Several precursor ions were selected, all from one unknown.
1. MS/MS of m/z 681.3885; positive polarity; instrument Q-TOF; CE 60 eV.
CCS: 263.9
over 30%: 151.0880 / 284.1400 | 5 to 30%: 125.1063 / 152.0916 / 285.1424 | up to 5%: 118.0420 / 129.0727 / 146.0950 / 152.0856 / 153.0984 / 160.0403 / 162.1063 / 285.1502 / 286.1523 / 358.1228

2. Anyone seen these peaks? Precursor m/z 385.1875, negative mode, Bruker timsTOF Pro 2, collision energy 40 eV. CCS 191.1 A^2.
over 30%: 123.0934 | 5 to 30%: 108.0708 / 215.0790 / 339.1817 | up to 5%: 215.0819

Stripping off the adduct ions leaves 340.1906 from 681.3885 as [2M+H]+; 340.1893 from 385.1875 as [M+HCOO]-.
- Candidate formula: C19H24N4O2
- Peak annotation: from the [M+HCOO]- precursor, 339.1817 C19H23N4O2-; 215.0819 C12H11N2O2-; 123.0934 C7H11N2-; 108.0708 C6H8N2-
- Canonical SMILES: C1CC1NC(=O)c1ccc(CNC(=O)c2c(C)n[nH]c2C(C)C)cc1
- Exam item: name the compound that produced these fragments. N-{[4-(cyclopropylcarbamoyl)phenyl]methyl}-3-methyl-5-(propan-2-yl)-1H-pyrazole-4-carboxamide
